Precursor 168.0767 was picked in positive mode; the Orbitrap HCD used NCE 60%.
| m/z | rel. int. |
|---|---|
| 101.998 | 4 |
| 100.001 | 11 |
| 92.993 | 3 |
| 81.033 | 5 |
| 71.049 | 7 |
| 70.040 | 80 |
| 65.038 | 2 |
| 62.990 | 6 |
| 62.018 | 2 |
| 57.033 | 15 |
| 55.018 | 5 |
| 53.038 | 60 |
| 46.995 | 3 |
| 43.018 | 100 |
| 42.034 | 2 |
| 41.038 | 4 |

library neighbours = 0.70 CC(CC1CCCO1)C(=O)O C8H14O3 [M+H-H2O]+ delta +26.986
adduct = [M+H]+
candidate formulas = C7H9N3O2 (-0.3 ppm)
formula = C7H9N3O2
smiles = O=C(O)C1CC(n2ccnn2)C1
